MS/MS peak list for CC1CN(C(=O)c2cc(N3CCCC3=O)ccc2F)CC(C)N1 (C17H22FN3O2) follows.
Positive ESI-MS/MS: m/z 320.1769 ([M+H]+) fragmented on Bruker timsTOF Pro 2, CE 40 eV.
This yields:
150.0360 9 C8H5FNO+
178.0670 28 C10H9FNO+
205.0778 3 C11H10FN2O+
206.0618 100 C11H9FNO2+
263.1199 5 C14H16FN2O2+
CCS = 177.0
